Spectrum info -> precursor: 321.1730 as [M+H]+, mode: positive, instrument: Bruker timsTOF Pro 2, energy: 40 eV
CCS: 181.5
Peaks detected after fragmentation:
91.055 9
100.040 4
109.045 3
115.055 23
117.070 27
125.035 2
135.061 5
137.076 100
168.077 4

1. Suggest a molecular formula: C16H21FN4O2
2. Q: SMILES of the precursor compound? Cc1cc(C(C)NC(=O)CCc2nc(N(C)C)no2)ccc1F
